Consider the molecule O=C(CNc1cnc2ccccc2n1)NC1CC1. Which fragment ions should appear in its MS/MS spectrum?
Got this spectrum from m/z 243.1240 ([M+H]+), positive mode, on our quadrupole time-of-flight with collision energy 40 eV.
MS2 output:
+++ (above 30% of base peak): 129.0455 [C8H5N2+]	158.0723 [C9H8N3+]
++ (5-30%): 102.0345	131.0613 [C8H7N2+]
+ (below 5%): 147.0562
Collision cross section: 155.5
